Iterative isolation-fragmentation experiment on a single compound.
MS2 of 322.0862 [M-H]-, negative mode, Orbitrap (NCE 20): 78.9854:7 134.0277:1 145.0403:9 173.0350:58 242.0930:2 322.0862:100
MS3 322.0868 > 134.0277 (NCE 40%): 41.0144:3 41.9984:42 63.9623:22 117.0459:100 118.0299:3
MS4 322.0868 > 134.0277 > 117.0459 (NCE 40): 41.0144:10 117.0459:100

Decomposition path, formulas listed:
C14H16N3O4S- -(C10H8N2O2)-> C4H8NO2S-
formula: C14H17N3O4S
smiles: c1cccc2[nH]c(=O)n(CC(=O)N3CCC(S(C)(=O)=O)C3)c12
